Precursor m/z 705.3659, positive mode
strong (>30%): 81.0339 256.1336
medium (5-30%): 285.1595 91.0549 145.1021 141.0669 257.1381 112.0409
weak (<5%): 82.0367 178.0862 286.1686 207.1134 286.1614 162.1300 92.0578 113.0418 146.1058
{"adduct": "[2M+H]+", "neutral_mass": "352.1787", "formula": "C21H24N2O3", "smiles": "O=C(NCC1(c2ccccc2)CCC1)C1CC(=O)N(Cc2ccco2)C1", "name": "1-[(furan-2-yl)methyl]-5-oxo-N-[(1-phenylcyclobutyl)methyl]pyrrolidine-3-carboxamide", "instrument": "Bruker timsTOF Pro 2", "collision_energy": "60 eV", "ccs": "267.9"}
